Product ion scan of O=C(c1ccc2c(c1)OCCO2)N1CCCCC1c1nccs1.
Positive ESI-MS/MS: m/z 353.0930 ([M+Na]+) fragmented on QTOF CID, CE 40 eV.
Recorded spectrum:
77.0383 111 C6H5+
77.0409 88
77.0469 75
78.0437 96
105.0317 513 C5H6NaO+
105.0350 999 C7H5O+
117.0696 106
121.0643 58 C8H9O+
146.0959 201 C10H12N+
146.0991 100
161.1016 81
162.0989 94
Collision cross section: 186.2
